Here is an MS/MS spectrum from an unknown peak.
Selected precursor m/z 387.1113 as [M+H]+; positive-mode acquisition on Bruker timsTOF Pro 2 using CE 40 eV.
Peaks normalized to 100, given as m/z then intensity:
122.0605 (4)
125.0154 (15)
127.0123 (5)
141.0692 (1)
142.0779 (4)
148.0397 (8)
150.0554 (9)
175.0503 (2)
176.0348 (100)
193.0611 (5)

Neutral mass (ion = [M+H]+): 387.1113 - 1.0073 = 386.1040 Da.
Mass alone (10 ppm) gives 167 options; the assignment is C20H19ClN2O4, error +1.8 ppm, RDBE 12.
Fragment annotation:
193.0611 C9H9N2O3+, loss of C11H11ClO
176.0348 C9H6NO3+, loss of C11H14ClNO
150.0554 C8H8NO2+, loss of C12H12ClNO2
148.0397 C8H6NO2+, loss of C12H14ClNO2
142.0779 C11H10+, loss of C9H10ClN2O4
125.0154 C7H6Cl+, loss of C13H14N2O4; chlorobenzyl
122.0605 C7H8NO+, loss of C13H12ClNO3
Our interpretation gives N-{3-[(4-chlorophenyl)methyl]oxolan-3-yl}-3-oxo-3,4-dihydro-2H-1,4-benzoxazine-7-carboxamide (C20H19ClN2O4): c1cc(Cl)ccc1CC1(NC(=O)c2ccc3c(c2)OCC(=O)N3)CCOC1
A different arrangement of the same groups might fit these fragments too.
